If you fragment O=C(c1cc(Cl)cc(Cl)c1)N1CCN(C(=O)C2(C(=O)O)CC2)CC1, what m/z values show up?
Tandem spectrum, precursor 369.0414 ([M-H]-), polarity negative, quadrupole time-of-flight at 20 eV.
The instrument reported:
325.051	999
144.962	353
213.982	326
369.040	156
110.061	79
178.007	73
289.077	54
179.085	32
